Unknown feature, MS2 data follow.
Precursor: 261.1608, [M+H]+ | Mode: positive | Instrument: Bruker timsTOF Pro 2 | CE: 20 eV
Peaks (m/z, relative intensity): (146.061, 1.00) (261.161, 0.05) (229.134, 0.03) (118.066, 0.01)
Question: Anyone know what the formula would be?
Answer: C15H20N2O2
Question: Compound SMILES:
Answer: COCC1CCCN1C(=O)c1ccc2c(c1)CCN2
